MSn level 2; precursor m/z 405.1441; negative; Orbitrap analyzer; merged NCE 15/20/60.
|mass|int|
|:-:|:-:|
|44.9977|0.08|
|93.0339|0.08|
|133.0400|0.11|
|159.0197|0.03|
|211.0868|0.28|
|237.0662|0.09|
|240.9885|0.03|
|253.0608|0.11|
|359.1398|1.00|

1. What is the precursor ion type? [M+HCOO]-
2. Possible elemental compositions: C17H29ClN2S2 (-0.5 ppm), C15H25FN4OS2 (+1.4 ppm), C14H24N4O5S (-2.3 ppm), C14H30ClO6P (-2.7 ppm), C22H20N2O3 (-4.2 ppm); 44 CHNOPSFCl formulas within 5 ppm
3. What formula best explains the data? C22H20N2O3
4. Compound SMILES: O=C(Nc1cccc(NC(=O)c2ccccc2OCC)c1)c1ccccc1
